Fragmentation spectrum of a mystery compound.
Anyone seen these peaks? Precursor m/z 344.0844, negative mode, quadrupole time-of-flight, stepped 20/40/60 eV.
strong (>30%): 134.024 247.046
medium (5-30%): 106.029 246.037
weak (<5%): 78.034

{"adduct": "[M-H]-", "neutral_mass": "345.0925", "precursor_ion": "C17H12F2N3O3-", "fragments": "247.046 C13H7F2NO2-; 246.037 C13H6F2NO2-; 134.024 C7H4NO2-; 106.029 C6H4NO-", "formula": "C17H13F2N3O3", "rdbe": "12", "groups": "amide; benzene ring; aryl fluoride", "name": "3,4-difluoro-N-{4-[(3-methyl-1,2,4-oxadiazol-5-yl)methoxy]phenyl}benzamide", "smiles": "Cc1noc(COc2ccc(NC(=O)c3ccc(F)c(F)c3)cc2)n1"}
